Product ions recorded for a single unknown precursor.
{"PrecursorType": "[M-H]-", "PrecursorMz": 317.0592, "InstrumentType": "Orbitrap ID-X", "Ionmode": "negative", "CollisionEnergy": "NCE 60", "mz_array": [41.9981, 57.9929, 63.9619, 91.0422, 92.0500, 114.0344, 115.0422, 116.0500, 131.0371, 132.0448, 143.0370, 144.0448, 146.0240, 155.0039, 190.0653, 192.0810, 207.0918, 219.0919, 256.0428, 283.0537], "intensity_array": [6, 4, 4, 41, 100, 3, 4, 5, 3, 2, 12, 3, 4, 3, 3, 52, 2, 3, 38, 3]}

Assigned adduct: [M-H]-. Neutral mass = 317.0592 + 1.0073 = 318.0665 Da.
Considering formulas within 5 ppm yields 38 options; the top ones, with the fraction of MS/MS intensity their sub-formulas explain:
C8H9ClF2N10 -1.1 ppm, 76%
C15H14N2O4S -3.0 ppm, 100%
C13H8F2N6O2 -3.8 ppm, 78%
C7H16ClFN6O3S -3.9 ppm, 79%
C15H11FN2O5 +4.0 ppm, 82%
The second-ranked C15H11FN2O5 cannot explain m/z 63.9619, whereas C15H14N2O4S assigns it as O2S-.
Most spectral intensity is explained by C15H14N2O4S; it sits at -3.0 ppm with RDBE 10.
Product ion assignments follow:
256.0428 C14H10NO2S-, loss of CH3NO2
155.0039 C6H5NO2S-, loss of C9H8NO2
116.0500 C8H6N-, loss of C7H7NO4S
115.0422 C8H5N-, loss of C7H8NO4S
92.0500 C6H6N-, loss of C9H7NO4S
91.0422 C6H5N-, loss of C9H8NO4S
63.9619 O2S-, loss of C15H13N2O2
57.9929 CNO2-, loss of C14H13NO2S
41.9981 CNO-, loss of C14H13NO3S; cyanate
Assign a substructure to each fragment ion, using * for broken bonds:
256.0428 *C=Cc1cccc(S(=O)(=O)Nc2ccccc2)c1
155.0039 *S(=O)(=O)Nc1ccccc1
92.0500 *Nc1ccccc1
91.0422 *Nc1ccccc1
Molecule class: Phenylpropanoids and polyketides > Cinnamic acids and derivatives
This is Belinostat (C15H14N2O4S): O=C(C=Cc1cccc(S(=O)(=O)Nc2ccccc2)c1)NO
